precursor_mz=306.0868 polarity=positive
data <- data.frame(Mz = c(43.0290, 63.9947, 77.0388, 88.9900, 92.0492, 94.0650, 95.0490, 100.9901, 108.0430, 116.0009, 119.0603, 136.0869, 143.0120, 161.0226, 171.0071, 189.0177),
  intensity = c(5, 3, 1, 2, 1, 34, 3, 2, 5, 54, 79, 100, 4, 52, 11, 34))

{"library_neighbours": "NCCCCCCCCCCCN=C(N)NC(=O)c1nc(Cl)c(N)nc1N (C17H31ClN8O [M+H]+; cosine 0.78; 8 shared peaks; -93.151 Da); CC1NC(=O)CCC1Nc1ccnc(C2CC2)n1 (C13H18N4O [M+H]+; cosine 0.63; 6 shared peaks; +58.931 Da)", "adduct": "[M+H]+", "candidate_formulas": "C12H12ClN7O (+1.1 ppm), C12H11F4N3O2 (+2.6 ppm), C10H16F4NO3P (-2.8 ppm), C10H22ClFNO2PS (+4.5 ppm); 30 CHNOPSFCl formulas within 5 ppm", "formula": "C12H12ClN7O", "fragments": "171.0071 C5H4ClN4O+; 143.0120 C4H4ClN4+; 136.0869 C7H10N3+; 119.0603 C7H7N2+; 108.0430 C4H4N4+; 94.0650 C6H8N+; 43.0290 CH3N2+", "smiles": "Nc1nc(N)c(C(=O)N=C(N)Nc2ccccc2)nc1Cl", "instrument": "Orbitrap ID-X", "collision_energy": "NCE 60"}
